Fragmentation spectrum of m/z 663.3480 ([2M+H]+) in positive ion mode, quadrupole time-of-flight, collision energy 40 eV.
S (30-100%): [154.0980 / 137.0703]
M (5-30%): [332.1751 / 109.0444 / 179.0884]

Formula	C18H22FN3O2
Rdbe	9
Smiles	CC(C)c1cc(C(=O)NC2(c3cccc(F)c3)CCOCC2)n[nH]1
